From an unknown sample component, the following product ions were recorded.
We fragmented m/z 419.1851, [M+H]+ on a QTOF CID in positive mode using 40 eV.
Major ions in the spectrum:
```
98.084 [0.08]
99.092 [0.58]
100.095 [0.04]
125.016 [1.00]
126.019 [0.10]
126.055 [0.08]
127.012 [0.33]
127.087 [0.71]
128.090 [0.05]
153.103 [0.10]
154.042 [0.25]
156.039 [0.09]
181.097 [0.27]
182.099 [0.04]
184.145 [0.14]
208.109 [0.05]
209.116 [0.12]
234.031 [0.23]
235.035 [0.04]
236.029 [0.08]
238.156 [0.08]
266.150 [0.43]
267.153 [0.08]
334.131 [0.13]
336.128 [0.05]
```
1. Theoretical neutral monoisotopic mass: 418.1772
2. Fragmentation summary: 266.150 C13H20N3O3+, 234.031 C12H9ClNO2+, 184.145 C9H18N3O+, 181.097 C9H13N2O2+, 154.042 C8H9ClN+, 127.087 C6H11N2O+, 125.016 C7H6Cl+, 99.092 C5H11N2+
3. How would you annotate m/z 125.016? C7H6Cl+
4. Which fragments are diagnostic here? 125.016 = chlorobenzyl
5. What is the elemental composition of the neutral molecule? C21H27ClN4O3
6. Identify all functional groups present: amide, lactam, tertiary amine, benzene ring, piperazine, aryl chloride
7. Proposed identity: 2-(4-{1-[(2-chlorophenyl)methyl]-5-oxopyrrolidine-3-carbonyl}piperazin-1-yl)-N-cyclopropylacetamide
8. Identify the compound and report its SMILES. O=C(CN1CCN(C(=O)C2CC(=O)N(Cc3ccccc3Cl)C2)CC1)NC1CC1
